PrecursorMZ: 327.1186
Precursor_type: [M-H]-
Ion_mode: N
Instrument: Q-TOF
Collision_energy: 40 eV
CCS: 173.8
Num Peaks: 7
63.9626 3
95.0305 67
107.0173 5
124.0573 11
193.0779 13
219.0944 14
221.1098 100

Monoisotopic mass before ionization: 328.1257
State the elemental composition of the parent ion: C15H20FN2O3S-
Assigned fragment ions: 221.1098 C12H14FN2O-, 219.0944 C12H12FN2O-, 95.0305 C6H4F-
Fragment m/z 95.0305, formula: C6H4F-
Loss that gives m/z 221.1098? C3H6O2S
Chemical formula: C15H21FN2O3S
Rings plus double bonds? 6
Can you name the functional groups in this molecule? amide, sulfonamide, benzene ring, pyrrolidine, aryl fluoride
Putative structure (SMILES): CCCS(=O)(=O)N1CCCC1C(=O)NCc1ccc(F)cc1
